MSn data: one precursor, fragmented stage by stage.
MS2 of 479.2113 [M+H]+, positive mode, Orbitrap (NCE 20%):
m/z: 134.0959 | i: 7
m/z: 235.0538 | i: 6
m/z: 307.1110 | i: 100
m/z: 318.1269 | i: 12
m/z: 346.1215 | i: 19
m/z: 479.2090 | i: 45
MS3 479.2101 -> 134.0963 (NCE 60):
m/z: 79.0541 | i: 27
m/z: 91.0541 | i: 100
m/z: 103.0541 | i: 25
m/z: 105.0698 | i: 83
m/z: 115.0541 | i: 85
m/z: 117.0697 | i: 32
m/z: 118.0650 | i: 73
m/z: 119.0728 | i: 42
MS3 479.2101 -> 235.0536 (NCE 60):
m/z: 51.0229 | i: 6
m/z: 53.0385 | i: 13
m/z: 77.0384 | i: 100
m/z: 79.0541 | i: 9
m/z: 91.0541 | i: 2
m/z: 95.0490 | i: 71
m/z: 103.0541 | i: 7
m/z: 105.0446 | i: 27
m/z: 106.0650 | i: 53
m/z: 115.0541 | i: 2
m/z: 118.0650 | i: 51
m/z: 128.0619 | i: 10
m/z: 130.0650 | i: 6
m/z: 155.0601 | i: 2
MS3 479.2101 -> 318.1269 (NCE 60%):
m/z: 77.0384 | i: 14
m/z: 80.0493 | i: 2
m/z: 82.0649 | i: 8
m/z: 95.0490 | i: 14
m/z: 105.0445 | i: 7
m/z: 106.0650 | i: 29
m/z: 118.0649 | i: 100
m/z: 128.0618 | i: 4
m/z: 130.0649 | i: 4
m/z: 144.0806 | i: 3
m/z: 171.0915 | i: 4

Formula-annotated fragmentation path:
C26H31N4O3S+ -(C17H19N3O3S)-> C9H12N+
C26H31N4O3S+ -(C15H20N2O)-> C11H11N2O2S+
C26H31N4O3S+ -(C10H11NO)-> C16H20N3O2S+
Deduce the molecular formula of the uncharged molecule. C26H30N4O3S. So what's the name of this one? 2-{1-[(3,5-DIMETHYL-1-PHENYL-1H-PYRAZOL-4-YL)SULFONYL]PIPERIDINE-4-CARBONYL}-1,2,3,4-TETRAHYDROISOQUINOLINE. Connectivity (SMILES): Cc1nn(-c2ccccc2)c(C)c1S(=O)(=O)N1CCC(C(=O)N2CCc3ccccc3C2)CC1.
